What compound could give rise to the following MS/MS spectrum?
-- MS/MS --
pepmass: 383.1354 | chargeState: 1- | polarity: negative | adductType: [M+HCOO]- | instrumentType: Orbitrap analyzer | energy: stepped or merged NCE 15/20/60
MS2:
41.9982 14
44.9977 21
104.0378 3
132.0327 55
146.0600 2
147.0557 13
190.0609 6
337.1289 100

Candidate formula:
C18H18N4O3
Which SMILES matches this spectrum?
COc1ccn2ncc(C(=O)NC(Cc3ccccc3)C(N)=O)c2c1
